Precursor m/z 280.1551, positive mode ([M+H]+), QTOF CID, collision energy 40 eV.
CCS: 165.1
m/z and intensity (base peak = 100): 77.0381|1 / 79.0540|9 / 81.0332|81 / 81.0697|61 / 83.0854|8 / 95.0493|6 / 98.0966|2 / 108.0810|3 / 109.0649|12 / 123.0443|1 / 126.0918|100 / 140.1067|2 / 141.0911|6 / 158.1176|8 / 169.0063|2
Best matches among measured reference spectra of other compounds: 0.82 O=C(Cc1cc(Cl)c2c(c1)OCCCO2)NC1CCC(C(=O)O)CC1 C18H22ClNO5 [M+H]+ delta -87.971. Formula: C15H21NO4. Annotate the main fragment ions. 126.0918 C7H12NO+; 81.0697 C6H9+; 81.0332 C5H5O+. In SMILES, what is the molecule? COC(=O)C1CCCC(NC(=O)CCc2ccco2)C1. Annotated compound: methyl 3-[3-(furan-2-yl)propanamido]cyclohexane-1-carboxylate.
